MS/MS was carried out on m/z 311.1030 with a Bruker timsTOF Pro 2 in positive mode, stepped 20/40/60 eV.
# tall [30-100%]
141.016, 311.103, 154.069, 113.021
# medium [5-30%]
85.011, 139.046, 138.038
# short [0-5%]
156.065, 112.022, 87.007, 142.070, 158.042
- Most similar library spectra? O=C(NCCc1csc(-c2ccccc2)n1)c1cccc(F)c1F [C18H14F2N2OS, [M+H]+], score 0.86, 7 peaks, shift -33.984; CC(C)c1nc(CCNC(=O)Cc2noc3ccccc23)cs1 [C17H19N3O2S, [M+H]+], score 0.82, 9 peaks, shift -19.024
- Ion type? [M+H]+
- Which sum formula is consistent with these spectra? C15H16F2N2OS
- Key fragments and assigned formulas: 141.016 C7H3F2O+, 113.021 C6H3F2+
- How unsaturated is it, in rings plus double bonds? 8
- Substructure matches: amide, benzene ring, thiazole, aryl fluoride
- Top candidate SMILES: CC(C)c1nc(CCNC(=O)c2ccc(F)cc2F)cs1
- Structure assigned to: 2,4-difluoro-N-{2-[2-(propan-2-yl)-1,3-thiazol-4-yl]ethyl}benzamide
